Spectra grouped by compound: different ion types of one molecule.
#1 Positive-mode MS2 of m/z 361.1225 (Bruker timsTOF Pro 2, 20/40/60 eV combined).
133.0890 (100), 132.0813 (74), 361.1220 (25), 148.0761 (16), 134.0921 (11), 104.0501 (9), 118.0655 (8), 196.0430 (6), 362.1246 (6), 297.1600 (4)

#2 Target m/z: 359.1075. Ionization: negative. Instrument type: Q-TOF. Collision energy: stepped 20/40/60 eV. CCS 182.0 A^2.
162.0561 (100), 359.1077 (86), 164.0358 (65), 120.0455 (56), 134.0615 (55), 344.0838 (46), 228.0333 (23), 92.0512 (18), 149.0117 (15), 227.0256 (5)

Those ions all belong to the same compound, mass 360.1152 from 361.1225 as [M+H]+, 360.1148 from 359.1075 as [M-H]-.
Formula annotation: C18H20N2O4S
Top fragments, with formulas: from the [M-H]- precursor, 344.0838 C17H16N2O4S-, 228.0333 C9H10NO4S-, 162.0561 C9H8NO2-, 134.0615 C8H8NO-, 120.0455 C7H6NO-
Proposed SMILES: COc1ccc(NC(C)=O)cc1S(=O)(=O)N1CCCc2ccccc21
